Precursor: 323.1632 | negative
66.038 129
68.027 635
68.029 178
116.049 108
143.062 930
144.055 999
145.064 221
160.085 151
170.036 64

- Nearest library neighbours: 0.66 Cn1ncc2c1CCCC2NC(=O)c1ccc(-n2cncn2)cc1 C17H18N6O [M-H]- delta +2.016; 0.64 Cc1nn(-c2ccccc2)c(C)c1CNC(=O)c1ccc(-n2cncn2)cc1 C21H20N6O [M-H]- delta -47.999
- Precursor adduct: [M-H]-
- Formulas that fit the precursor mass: C17H20N6O (+1.9 ppm), C16H24N2O5 (+6.0 ppm), C19H29ClS (+8.1 ppm), C15H30Cl2N2O (-9.4 ppm); 35 CHNOPSFCl formulas within 10 ppm
- From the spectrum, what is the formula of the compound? C17H20N6O
- Give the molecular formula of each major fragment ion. 160.085 C9H10N3-, 144.055 C8H6N3-, 116.049 C8H6N-
- Structure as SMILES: CC(NC(=O)NCCn1cccc1)c1cccc(-n2cncn2)c1
- Which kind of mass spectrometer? Bruker timsTOF Pro 2
- Collision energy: 60 eV
- Collision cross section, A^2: 182.4
